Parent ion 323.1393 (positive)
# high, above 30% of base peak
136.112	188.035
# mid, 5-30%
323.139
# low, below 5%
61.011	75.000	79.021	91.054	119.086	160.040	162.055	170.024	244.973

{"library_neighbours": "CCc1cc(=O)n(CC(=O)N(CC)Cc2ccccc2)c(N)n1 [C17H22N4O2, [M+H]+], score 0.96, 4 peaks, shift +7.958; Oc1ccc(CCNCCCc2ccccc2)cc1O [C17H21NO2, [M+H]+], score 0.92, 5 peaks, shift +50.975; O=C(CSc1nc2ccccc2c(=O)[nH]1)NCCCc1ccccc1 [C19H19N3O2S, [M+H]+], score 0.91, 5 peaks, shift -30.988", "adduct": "[M+H]+", "candidate_formulas": "C19H18N2O3 (+0.9 ppm), C14H21F3N2OS (-2.0 ppm), C16H22ClF3O (+2.8 ppm); 26 CHNOPSFCl formulas within 5 ppm", "formula": "C19H18N2O3", "name": "TYRPHOSTIN AG 555", "smiles": "N#CC(=Cc1ccc(O)c(O)c1)C(=O)NCCCc1ccccc1", "instrument": "Orbitrap ID-X", "collision_energy": "20% (normalized)"}
